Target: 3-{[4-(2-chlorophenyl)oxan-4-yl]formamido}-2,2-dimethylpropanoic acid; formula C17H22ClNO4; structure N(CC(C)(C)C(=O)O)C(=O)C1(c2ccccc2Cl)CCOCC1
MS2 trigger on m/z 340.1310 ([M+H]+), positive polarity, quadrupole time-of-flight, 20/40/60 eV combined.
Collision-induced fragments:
large, > 30 %:
125.016, 195.058, 322.121, 340.132
medium, 5–30 %:
139.032, 142.079, 151.032, 177.047
